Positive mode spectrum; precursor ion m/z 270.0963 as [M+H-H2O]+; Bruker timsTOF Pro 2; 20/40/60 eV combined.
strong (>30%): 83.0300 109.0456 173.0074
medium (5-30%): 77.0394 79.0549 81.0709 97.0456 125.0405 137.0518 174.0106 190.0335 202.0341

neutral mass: 287.0991
precursor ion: C13H17FNO2S+
fragments: 202.0341 C8H9FNO2S+, 173.0074 C7H6FO2S+, 109.0456 C7H6F+, 97.0456 C6H6F+, 81.0709 C6H9+
diagnostic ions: 109.0456 = fluorobenzyl
formula: C13H18FNO3S
rdbe: 5
groups: alcohol; sulfonamide; benzene ring; aryl fluoride
smiles: Cc1ccc(S(=O)(=O)NCC2CCCC2O)c(F)c1
